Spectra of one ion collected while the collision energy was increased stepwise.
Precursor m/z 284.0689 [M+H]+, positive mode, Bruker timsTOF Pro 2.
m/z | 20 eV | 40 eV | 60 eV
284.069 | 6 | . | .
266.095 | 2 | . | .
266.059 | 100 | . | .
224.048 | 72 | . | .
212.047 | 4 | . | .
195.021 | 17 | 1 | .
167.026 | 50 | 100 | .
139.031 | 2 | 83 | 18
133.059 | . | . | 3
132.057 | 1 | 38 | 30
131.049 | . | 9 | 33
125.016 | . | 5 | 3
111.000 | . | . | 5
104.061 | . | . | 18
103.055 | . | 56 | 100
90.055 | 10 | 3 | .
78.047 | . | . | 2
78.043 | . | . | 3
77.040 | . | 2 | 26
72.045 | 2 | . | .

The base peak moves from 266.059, C13H13ClNO3+, at the lowest energy to 103.055, C8H7+, at the highest.
Q: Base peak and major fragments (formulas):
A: 266.059 C13H13ClNO3+; 224.048 C11H11ClNO2+; 195.021 C10H8ClO2+; 167.026 C9H8ClO+; 139.031 C8H8Cl+; 131.049 C9H7O+; 103.055 C8H7+; 90.055 C3H8NO2+
Q: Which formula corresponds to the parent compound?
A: C13H14ClNO4
Q: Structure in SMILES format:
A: O=C(O)CCNC(=O)C1COc2ccc(Cl)cc2C1
